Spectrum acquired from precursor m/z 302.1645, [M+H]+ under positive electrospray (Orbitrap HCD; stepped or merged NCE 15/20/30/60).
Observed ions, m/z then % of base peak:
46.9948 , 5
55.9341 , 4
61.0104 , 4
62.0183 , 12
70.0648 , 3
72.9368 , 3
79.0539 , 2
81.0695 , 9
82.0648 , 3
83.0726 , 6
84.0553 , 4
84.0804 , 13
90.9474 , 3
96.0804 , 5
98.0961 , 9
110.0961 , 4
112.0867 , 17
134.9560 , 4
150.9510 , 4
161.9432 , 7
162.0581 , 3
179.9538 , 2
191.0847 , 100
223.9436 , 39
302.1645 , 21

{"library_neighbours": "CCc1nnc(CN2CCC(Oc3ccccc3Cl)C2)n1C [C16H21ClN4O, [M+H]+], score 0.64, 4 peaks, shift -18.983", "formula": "C12H23N5O2S", "fragments": "191.0847 C7H15N2O2S+, 112.0867 C5H10N3+, 84.0804 C5H10N+", "diagnostic_ions": "84.0804 = tetrahydropyridinium (piperidine type)", "groups": "tertiary amine, sulfonamide, piperidine", "smiles": "CCn1c(C)nnc1CN1CCCCC1CS(N)(=O)=O"}
